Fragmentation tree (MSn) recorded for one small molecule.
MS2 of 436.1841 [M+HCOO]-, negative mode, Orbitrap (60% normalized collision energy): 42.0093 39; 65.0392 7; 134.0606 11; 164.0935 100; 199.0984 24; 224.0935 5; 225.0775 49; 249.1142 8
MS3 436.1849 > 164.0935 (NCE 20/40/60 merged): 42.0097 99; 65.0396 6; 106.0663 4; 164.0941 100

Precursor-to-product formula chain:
C20H22N9O3- -(C13H12N4O3)-> C7H10N5-
1. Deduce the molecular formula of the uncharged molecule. C19H21N9O
2. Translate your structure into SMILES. c1(-c2cccc(NC(=O)C3=C(C)N(C)c4nnnn4C3C)c2)n[nH]c(C2CC2)n1
